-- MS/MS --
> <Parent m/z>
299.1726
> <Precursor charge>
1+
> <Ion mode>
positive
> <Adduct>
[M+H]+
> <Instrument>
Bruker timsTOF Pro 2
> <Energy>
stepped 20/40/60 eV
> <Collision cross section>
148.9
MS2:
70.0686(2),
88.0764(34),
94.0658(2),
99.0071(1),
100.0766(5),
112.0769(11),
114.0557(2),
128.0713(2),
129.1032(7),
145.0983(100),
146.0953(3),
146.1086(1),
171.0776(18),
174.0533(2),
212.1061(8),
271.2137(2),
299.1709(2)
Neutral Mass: 298.1641
Formula: C13H22N4O4
Rdbe: 5
Smiles: CC1NC(=O)CCC1NC(=O)NCC(=O)N1CCOCC1
Name: 3-(2-methyl-6-oxopiperidin-3-yl)-1-[2-(morpholin-4-yl)-2-oxoethyl]urea
